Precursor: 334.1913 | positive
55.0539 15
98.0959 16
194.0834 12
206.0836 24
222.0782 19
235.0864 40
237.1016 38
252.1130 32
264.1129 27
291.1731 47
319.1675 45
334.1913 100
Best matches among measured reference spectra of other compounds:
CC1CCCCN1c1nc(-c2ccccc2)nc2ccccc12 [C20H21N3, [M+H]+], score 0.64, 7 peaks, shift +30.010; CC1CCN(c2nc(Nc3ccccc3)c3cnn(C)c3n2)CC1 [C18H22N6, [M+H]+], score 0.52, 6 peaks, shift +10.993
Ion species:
[M+H]+
Exact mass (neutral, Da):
333.1841
Formula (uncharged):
C21H23N3O
Which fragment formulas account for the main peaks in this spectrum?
319.1675 C20H21N3O+, 264.1129 C16H14N3O+, 252.1130 C15H14N3O+, 237.1016 C15H13N2O+, 235.0864 C15H11N2O+, 222.0782 C14H10N2O+, 206.0836 C14H10N2+, 98.0959 C6H12N+
What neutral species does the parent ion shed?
CH3 (a methyl radical) to 319.1675
How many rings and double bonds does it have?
12
What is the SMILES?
COc1ccc(-c2nc(N3CCCC(C)C3)c3ccccc3n2)cc1
MS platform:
Orbitrap ID-X
Energy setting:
NCE 60
